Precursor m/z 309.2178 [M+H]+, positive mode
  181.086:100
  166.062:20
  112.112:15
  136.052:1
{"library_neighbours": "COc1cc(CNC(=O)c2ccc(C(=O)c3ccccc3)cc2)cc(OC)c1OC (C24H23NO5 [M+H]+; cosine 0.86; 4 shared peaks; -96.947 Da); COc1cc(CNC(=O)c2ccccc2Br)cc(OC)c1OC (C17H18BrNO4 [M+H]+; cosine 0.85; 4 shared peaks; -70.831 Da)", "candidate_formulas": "C10H28N8OS (-0.5 ppm), C17H28N2O3 (+1.7 ppm), C14H29FN2O4 (-2.0 ppm), C15H30F2N2S (+2.4 ppm), C16H33ClO3 (-4.2 ppm); 7 CHNOPSFCl formulas within 5 ppm", "formula": "C17H28N2O3", "smiles": "CCN1CCCC1CNCc1ccc(OC)c(OC)c1OC", "instrument": "Orbitrap ID-X", "collision_energy": "30% (normalized)"}
